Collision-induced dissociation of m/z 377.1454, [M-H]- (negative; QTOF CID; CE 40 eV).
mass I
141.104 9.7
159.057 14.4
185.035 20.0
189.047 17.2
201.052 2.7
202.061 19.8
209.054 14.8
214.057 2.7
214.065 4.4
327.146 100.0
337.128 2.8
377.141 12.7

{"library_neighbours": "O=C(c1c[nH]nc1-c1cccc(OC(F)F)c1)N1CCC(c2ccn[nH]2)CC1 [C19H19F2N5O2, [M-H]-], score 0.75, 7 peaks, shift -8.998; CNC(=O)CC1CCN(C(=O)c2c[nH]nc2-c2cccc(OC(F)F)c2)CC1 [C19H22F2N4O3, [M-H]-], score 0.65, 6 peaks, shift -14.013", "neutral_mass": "378.1503", "candidate_formulas": "C12H23ClN8O4 (-1.1 ppm), C18H20F2N4O3 (+6.2 ppm), C14H23FN4O7 (-6.3 ppm), C11H28FN4O5PS (+6.5 ppm), C14H27N4O4PS (+9.6 ppm); 106 CHNOPSFCl formulas within 10 ppm", "formula": "C18H20F2N4O3", "fragments": "327.146 C17H19N4O3-; 202.061 C10H8N3O2-; 185.035 C10H5N2O2-", "smiles": "CNC(=O)C1CCCN(C(=O)c2c[nH]nc2-c2cccc(OC(F)F)c2)C1"}
